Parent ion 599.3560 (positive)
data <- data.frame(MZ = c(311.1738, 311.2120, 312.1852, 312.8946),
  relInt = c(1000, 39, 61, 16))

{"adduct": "[2M+Na]+", "neutral_mass": "288.1838", "formula": "C17H24N2O2", "fragments": "311.1738 C17H24N2NaO2+", "rdbe": "7", "instrument": "Bruker timsTOF Pro 2", "collision_energy": "stepped 20/40/60 eV", "ccs": "234.2"}
